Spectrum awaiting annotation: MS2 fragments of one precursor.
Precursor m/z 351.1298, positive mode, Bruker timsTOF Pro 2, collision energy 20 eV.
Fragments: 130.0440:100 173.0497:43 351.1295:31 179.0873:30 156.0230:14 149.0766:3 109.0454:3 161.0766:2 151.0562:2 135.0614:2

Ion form [M+H]+; neutral M computed as 351.1298 - 1.0073 = 350.1225.
Taking C16H19FN4O2S from the 90 candidates at 10 ppm (+3.6 ppm error, RDBE 9).
Assign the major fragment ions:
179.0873 C11H12FO+, loss of C5H8N4OS
173.0497 C5H9N4OS+, loss of C11H11FO
156.0230 C5H6N3OS+, loss of C11H14FNO
149.0766 C10H10F+, loss of C6H10N4O2S
Result: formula C16H19FN4O2S, SMILES CCc1nnc(NC(=O)NC2(c3ccc(F)cc3)CCOCC2)s1
